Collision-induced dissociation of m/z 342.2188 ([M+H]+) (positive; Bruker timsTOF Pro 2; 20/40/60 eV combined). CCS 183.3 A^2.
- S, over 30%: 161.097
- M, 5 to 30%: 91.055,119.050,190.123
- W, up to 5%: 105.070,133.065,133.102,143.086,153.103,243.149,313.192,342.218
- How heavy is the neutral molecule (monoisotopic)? 341.2103
- Formula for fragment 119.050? C8H7O+
- Neutral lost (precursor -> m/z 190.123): C8H12N2O
- Molecular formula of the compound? C20H27N3O2
- What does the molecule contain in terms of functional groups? secondary amine; benzene ring; pyrazole
- What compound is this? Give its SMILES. Cn1cc(C2OCCC2CNCc2cccc3c2OC(C)(C)C3)cn1
